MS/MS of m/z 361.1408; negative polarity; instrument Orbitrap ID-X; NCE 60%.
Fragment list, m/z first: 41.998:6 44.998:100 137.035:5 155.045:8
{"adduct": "[M+HCOO]-", "neutral_mass": "316.1423", "formula": "C17H20N2O4", "fragments": "155.045 C6H7N2O3-; 137.035 C6H5N2O2-; 41.998 CNO-", "diagnostic_ions": "41.998 = cyanate", "groups": "amide, imide, methoxy, benzene ring", "smiles": "C(C(=O)NCC1(OC)Cc2ccccc2C1)N1C(=O)CCC1=O"}
